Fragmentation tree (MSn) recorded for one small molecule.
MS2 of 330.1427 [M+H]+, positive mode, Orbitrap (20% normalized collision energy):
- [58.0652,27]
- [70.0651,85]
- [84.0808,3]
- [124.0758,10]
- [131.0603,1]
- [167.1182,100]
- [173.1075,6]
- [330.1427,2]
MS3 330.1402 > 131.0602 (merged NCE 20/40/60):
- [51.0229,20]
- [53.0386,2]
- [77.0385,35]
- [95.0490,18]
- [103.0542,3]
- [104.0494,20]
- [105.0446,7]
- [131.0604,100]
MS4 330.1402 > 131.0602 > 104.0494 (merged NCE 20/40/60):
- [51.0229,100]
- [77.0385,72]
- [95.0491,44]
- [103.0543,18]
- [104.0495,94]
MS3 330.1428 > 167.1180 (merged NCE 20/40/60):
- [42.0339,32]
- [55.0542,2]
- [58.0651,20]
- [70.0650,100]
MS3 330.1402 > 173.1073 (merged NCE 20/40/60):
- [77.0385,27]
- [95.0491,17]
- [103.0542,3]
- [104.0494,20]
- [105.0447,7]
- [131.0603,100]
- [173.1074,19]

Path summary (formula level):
C15H19F3N3O2+ -(C7H12F3NO2)-> C8H7N2+ -(CHN)-> C7H6N+
C15H19F3N3O2+ -(C6H4F3NO)-> C9H15N2O+
C15H19F3N3O2+ -(C4H6F3NO2)-> C11H13N2+
- Empirical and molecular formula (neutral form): C15H18F3N3O2
- Enter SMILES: CN1CC(CN2CC(Oc3ccnc(C(F)(F)F)c3)C2)CC1=O
